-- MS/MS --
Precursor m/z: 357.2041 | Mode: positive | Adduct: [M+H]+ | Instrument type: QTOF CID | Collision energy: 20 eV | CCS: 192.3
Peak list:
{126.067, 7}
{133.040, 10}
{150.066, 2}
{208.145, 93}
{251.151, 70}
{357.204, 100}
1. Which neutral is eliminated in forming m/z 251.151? C6H6N2
2. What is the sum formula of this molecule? C18H24N6O2
3. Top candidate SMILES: Cn1c(C#N)ccc1C(=O)NC1CCCCC1Cc1nn(C)c(=O)n1C
